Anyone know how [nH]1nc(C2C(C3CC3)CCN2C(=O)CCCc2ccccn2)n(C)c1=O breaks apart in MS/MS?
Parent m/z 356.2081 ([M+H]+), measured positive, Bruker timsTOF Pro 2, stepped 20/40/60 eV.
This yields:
(148.0767 100%) C9H10NO+;(120.0818 79%) C8H10N+;(356.2090 33%) C19H26N5O2+;(92.0503 9%) C6H6N+
